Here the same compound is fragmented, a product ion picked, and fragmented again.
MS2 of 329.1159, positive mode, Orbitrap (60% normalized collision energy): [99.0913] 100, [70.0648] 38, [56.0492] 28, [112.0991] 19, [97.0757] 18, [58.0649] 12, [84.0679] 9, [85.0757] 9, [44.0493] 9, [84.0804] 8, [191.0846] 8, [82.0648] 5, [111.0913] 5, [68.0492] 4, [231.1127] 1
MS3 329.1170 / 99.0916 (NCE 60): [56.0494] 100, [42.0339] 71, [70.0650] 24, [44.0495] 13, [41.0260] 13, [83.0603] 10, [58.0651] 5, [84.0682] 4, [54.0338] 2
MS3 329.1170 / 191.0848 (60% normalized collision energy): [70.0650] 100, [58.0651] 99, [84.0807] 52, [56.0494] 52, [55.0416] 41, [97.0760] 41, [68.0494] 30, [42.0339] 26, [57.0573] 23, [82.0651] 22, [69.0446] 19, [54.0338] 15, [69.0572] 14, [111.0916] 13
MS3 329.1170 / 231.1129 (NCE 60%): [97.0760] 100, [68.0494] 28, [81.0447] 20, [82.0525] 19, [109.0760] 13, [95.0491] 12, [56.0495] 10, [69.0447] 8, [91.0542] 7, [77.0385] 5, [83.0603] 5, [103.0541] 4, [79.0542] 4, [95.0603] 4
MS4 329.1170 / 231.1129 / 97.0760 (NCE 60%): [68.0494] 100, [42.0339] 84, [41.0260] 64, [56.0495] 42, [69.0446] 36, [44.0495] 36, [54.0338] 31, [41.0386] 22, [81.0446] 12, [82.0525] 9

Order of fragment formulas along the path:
C14H21N2O5S+, minus C9H10O5S gives C5H11N2+
C14H21N2O5S+, minus C7H6O3 gives C7H15N2O2S+
C14H21N2O5S+, minus CH6O3S gives C13H15N2O2+, minus C8H6O2 gives C5H9N2+
Question: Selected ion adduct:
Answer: [M+H]+
Question: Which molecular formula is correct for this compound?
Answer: C14H20N2O5S
Question: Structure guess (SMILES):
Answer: CS(=O)(=O)N1CCN(CCOc2cccc(C(=O)O)c2)CC1
